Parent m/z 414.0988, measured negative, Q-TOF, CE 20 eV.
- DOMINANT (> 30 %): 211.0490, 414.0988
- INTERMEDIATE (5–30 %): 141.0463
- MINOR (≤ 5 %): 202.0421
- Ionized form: [M-H]-
- Enter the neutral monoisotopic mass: 415.1056
- Predicted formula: C20H13F4N5O
- Product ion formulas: 211.0490 C10H6F3N2-; 141.0463 C9H5N2-
- Detected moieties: amide, benzene ring, pyrazole, trifluoromethyl, aryl fluoride
- Structure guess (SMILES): O=C(Nc1ccc(-n2cccn2)c(F)c1)c1cnn(-c2ccccc2)c1C(F)(F)F
- Best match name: N-[3-fluoro-4-(1H-pyrazol-1-yl)phenyl]-1-phenyl-5-(trifluoromethyl)-1H-pyrazole-4-carboxamide
